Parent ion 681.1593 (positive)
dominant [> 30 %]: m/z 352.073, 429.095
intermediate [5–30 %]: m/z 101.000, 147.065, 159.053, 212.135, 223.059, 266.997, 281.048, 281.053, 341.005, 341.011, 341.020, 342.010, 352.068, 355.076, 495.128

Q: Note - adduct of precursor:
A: [2M+Na]+
Q: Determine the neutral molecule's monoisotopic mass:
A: 329.0834
Q: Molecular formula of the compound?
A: C16H15N3O3S
Q: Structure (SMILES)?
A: Cc1ccccc1NC(=O)c1nc(S(C)(=O)=O)n2ccccc12
Q: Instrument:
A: Bruker timsTOF Pro 2
Q: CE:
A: 20/40/60 eV combined
Q: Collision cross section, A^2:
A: 239.0
